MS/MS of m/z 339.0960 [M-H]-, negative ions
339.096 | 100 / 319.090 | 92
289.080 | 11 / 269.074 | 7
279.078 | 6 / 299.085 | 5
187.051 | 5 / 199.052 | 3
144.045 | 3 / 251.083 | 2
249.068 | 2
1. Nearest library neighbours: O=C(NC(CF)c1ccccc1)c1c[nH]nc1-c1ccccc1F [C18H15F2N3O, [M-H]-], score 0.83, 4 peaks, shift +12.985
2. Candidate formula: C16H15F3N2O3
3. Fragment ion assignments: 319.090 C16H13F2N2O3-; 299.085 C16H12FN2O3-; 289.080 C15H11F2N2O2-; 279.078 C16H11N2O3-; 199.052 C11H7N2O2-; 187.051 C10H7N2O2-
4. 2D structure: O=C(c1c[nH]c(=O)c2ccccc12)N1CCC(C(F)(F)F)C1CO
5. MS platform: Bruker timsTOF Pro 2
6. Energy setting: 20 eV
7. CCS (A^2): 173.6
